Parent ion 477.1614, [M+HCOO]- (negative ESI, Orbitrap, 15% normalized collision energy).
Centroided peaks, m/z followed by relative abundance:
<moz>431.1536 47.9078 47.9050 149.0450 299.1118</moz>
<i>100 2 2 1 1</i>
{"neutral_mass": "432.1632", "formula": "C19H28O11", "np_class": "Shikimates and Phenylpropanoids / Phenylethanoids (C6-C2) / Phenylethanoids", "groups": "phenol; alcohol; glycoside; benzene ring", "smiles": "OCC1OC(OCCc2ccc(O)cc2)C(OC2OCC(O)(CO)C2O)C(O)C1O", "name": "Darendoside A", "reported_from": "Scutellaria orientalis, Ajuga decumbens"}
